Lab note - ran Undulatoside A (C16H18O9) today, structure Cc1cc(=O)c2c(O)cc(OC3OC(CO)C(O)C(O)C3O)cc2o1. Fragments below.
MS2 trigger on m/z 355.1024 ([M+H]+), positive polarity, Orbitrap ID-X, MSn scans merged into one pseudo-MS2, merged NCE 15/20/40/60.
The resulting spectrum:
43.018 3 C2H3O+
67.018 14 C4H3O+
68.997 6 C3HO2+
77.039 2 C6H5+
81.034 2 C5H5O+
85.029 6 C4H5O2+
91.018 3
147.044 3 C9H7O2+
151.039 3 C8H7O3+
153.018 7 C7H5O4+
193.050 100 C10H9O4+
